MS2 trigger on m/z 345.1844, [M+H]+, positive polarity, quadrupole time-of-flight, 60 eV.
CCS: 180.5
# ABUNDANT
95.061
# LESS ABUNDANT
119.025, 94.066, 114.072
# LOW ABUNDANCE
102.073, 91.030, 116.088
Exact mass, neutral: 344.1761. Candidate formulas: C14H30F2N2OS2 (+1.1 ppm), C17H21FN6O (+3.0 ppm), C19H27F3S (-4.2 ppm); 49 CHNOPSFCl formulas within 10 ppm. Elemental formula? C17H21FN6O. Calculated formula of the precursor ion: C17H22FN6O+. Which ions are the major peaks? 119.025 C6H3N2O+, 114.072 C6H9FN+, 102.073 C5H9FN+. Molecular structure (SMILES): CN(CC1CC(F)CN1Cc1nccn1C)C(=O)c1c[nH]c(C#N)c1.
